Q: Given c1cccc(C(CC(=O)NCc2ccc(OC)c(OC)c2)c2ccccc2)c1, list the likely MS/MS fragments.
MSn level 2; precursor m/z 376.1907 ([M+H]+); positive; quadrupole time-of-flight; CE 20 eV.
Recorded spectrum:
strong [over 30%]:
151.0760
medium [5 to 30%]:
209.0966, 167.0858
weak [up to 5%]:
238.1228
